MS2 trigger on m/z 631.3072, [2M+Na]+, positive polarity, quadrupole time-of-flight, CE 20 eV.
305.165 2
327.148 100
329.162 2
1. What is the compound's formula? C17H21FN2O2
2. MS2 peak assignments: 327.148 C17H21FN2NaO2+
